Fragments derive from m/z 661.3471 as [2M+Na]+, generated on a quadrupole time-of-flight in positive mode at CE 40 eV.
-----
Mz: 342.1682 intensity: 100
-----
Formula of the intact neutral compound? C18H25NO4. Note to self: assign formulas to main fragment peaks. 342.1682 C18H25NNaO4+.
